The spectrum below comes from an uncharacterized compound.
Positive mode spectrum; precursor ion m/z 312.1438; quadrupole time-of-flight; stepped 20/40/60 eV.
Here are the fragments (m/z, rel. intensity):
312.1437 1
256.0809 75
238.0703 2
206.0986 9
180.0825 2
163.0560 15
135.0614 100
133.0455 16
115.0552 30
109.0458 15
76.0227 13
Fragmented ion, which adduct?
[M+H]+
Predicted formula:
C16H22FNO2S
Top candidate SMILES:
CC(C)(C)S(=O)CCNC(=O)C1(c2ccc(F)cc2)CC1
Title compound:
1-(4-fluorophenyl)-N-[2-(2-methylpropane-2-sulfinyl)ethyl]cyclopropane-1-carboxamide
